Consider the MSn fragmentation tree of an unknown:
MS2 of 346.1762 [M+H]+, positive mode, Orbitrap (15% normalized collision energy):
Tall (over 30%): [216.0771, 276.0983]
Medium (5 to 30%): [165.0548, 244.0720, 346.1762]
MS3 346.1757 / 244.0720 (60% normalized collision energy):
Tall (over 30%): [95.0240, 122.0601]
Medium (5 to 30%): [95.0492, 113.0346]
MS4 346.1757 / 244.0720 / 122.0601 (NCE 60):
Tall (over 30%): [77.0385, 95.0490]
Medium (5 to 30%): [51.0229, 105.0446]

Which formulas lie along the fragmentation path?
C18H24N3O4+, minus C6H14O gives C12H10N3O3+, minus C5H2N2O2 gives C7H8NO+
{"formula": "C18H23N3O4", "smiles": "O(C)C(=O)C(NC(=O)c1ccnn1C(CC)CC)c1cccc(O)c1"}
